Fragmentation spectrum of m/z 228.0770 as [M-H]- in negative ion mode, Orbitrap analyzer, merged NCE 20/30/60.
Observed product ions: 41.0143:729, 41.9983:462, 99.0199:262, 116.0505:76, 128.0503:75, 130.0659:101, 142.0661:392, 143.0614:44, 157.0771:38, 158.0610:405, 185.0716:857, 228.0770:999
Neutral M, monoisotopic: 229.0851
Looking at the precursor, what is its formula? C12H10N3O2-
Losses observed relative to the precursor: CHNO (isocyanic acid) to 185.0716
What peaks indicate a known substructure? 41.9983 = cyanate
Give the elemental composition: C12H11N3O2
Substructure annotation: benzene ring; indole
Putative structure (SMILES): NC1=NC(=O)C(Cc2c[nH]c3ccccc23)O1
State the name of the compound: (5R)-2-imino-5-(1H-indol-3-ylmethyl)-5H-1,3-oxazol-4-ol
